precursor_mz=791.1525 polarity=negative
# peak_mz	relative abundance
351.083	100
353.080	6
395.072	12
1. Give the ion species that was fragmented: [2M-H]-
2. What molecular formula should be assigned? C17H15ClF2N4O3
3. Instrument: Bruker timsTOF Pro 2
4. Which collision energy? 20 eV
5. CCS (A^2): 259.6
